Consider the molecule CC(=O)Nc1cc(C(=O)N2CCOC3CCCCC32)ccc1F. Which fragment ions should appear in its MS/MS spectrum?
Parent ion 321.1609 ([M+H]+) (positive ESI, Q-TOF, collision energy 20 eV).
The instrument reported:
S (>30%): 180.0463 [C9H7FNO2+]	321.1617 [C17H22FN2O3+] | M (5-30%): 223.0879 [C11H12FN2O2+]	224.0735 [C11H11FNO3+] | W (<5%): 124.1128 [C8H14N+]	241.0991 [C11H14FN2O3+]
Collision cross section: 174.9
